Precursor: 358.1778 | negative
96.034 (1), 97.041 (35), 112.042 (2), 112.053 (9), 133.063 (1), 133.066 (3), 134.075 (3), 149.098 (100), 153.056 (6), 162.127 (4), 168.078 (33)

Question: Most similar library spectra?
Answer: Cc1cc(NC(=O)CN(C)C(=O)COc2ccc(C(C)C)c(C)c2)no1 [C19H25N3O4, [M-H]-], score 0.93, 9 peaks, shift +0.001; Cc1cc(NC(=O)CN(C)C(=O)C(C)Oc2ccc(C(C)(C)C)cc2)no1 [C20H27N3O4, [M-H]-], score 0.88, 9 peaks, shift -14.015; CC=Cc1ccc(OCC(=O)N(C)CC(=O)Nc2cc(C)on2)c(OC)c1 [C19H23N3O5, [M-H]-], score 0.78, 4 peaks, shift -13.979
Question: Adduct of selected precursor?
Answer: [M-H]-
Question: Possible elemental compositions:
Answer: C19H25N3O4 (+1.6 ppm), C19H28ClF2NO (+6.5 ppm), C14H31F2N3OS2 (-7.2 ppm), C24H25NO2 (-9.6 ppm); 50 CHNOPSFCl formulas within 10 ppm
Question: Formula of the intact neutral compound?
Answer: C19H25N3O4
Question: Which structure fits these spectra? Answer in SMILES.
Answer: Cc1cc(NC(=O)CN(C)C(=O)COc2ccc(C(C)(C)C)cc2)no1
Question: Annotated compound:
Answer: 2-(4-tert-butylphenoxy)-N-methyl-N-{[(5-methyl-1,2-oxazol-3-yl)carbamoyl]methyl}acetamide
Question: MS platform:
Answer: Bruker timsTOF Pro 2
Question: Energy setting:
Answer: 40 eV
Question: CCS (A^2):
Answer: 194.8
